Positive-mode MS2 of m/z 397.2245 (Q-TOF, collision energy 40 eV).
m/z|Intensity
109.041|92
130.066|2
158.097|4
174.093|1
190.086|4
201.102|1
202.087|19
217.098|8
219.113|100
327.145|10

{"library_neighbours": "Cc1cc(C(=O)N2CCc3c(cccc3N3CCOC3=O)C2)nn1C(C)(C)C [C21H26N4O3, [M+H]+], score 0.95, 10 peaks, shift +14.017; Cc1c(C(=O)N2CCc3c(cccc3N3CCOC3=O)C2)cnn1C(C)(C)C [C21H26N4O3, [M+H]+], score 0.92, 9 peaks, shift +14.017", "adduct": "[M+H]+", "formula": "C22H28N4O3", "groups": "amide; carbamate; benzene ring; pyrazole", "smiles": "CCC(CC)n1nc(C)cc1C(=O)N1CCc2c(cccc2N2CCOC2=O)C1"}
